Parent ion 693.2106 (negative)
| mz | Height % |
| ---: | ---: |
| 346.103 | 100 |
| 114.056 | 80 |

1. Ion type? [2M-H]-
2. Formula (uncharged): C14H16F3N3O4
3. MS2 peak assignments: 114.056 C5H8NO2-
4. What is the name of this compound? 1-({[6-(2,2,2-trifluoroethoxy)pyridin-2-yl]methyl}carbamoyl)pyrrolidine-3-carboxylic acid
5. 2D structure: O=C(O)C1CCN(C(=O)NCc2cccc(OCC(F)(F)F)n2)C1
6. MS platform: Bruker timsTOF Pro 2
7. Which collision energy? stepped 20/40/60 eV
8. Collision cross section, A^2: 260.7
